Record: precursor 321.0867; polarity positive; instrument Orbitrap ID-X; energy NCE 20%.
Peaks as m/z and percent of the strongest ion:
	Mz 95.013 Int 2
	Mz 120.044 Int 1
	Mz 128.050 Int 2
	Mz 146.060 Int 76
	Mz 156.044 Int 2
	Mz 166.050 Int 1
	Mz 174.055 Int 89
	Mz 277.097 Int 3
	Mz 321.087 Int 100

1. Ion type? [M+H]+
2. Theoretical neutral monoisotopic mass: 320.0797
3. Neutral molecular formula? C18H12N2O4
4. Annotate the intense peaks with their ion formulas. 277.097 C17H13N2O2+, 174.055 C10H8NO2+, 146.060 C9H8NO+
5. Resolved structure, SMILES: O=C(OCc1cc(-c2ccco2)on1)c1ccc2ccccc2n1
